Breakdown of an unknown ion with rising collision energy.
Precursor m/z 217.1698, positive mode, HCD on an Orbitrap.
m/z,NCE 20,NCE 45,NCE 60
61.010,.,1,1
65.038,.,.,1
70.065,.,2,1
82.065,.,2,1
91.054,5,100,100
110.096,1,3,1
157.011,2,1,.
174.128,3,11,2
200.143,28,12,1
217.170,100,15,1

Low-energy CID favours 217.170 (C14H21N2+), whereas high-energy CID favours 91.054 (C7H7+).
1. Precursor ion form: [M+H]+
2. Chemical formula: C14H20N2
3. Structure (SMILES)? NC1CC2CCC(C1)N2Cc1ccccc1
